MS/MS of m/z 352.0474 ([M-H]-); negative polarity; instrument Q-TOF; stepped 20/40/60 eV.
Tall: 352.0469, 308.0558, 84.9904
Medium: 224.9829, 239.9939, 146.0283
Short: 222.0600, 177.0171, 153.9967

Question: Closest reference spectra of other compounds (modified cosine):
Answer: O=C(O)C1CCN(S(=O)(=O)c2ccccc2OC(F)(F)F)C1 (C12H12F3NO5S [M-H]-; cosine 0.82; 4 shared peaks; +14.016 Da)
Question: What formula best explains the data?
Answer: C13H14F3NO5S
Question: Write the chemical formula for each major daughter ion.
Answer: 308.0558 C12H13F3NO3S-, 146.0283 C5H8NO2S-, 84.9904 CF3O-
Question: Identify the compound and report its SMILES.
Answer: O=C(O)C1CCN(S(=O)(=O)c2cccc(OC(F)(F)F)c2)CC1
Question: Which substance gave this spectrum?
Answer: 1-[3-(trifluoromethoxy)benzenesulfonyl]piperidine-4-carboxylic acid
